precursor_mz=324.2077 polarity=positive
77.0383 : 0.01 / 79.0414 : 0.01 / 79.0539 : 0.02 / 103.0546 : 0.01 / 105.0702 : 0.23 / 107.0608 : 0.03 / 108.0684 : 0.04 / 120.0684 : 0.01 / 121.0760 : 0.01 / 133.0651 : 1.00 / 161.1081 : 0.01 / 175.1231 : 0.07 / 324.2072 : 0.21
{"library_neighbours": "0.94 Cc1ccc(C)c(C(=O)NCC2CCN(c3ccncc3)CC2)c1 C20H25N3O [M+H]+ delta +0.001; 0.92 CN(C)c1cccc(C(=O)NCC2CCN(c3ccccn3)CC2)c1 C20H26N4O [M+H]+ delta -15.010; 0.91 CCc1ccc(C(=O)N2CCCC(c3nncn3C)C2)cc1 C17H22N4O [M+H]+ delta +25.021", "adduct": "[M+H]+", "formula": "C20H25N3O", "precursor_ion": "C20H26N3O+", "rdbe": "10", "name": "3,5-dimethyl-N-{[1-(pyridin-4-yl)piperidin-4-yl]methyl}benzamide", "smiles": "Cc1cc(C)cc(C(=O)NCC2CCN(c3ccncc3)CC2)c1", "instrument": "Bruker timsTOF Pro 2", "collision_energy": "40 eV", "ccs": "191.1"}
